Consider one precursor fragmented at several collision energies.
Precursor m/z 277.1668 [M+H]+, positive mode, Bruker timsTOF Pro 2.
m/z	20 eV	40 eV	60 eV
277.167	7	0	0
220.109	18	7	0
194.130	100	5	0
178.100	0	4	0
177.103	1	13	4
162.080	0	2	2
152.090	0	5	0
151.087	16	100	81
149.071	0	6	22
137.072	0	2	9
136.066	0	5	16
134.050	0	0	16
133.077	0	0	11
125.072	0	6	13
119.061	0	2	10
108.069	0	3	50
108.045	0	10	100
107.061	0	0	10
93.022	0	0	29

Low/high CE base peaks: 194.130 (C10H16N3O+) / 108.045 (C6H6NO+).
Fragment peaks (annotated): 220.109 C11H14N3O2+, 194.130 C10H16N3O+, 177.103 C10H13N2O+, 151.087 C8H11N2O+, 149.071 C8H9N2O+, 136.066 C7H8N2O+, 133.077 C8H9N2+, 125.072 C6H9N2O+
Neutral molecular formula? C14H20N4O2
Translate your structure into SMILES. C=CCNC(=O)N1CCN(c2cc(OC)ccn2)CC1
State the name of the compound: 4-(4-methoxypyridin-2-yl)-N-(prop-2-en-1-yl)piperazine-1-carboxamide
